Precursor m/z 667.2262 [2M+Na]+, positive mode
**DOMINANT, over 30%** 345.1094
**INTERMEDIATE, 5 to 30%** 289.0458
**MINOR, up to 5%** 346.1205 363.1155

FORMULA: C15H19ClN4O2
PRECURSOR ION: C30H38Cl2N8NaO4+
INSTRUMENT: Bruker timsTOF Pro 2
COLLISION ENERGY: 40 eV
CCS: 267.5
